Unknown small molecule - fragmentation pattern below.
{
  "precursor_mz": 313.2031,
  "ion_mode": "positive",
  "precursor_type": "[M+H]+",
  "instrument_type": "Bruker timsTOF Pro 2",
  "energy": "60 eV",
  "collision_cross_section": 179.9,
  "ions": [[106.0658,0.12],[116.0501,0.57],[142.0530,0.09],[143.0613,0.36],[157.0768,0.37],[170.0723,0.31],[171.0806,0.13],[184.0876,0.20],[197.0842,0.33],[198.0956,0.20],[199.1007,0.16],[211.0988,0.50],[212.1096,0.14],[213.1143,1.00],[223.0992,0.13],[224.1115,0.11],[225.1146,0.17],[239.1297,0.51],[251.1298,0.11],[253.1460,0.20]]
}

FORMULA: C18H24N4O
NAME: 6-[3-(ethoxymethyl)pyrrolidin-1-yl]-N-methyl-N-phenylpyrimidin-4-amine
SMILES: CCOCC1CCN(c2cc(N(C)c3ccccc3)ncn2)C1
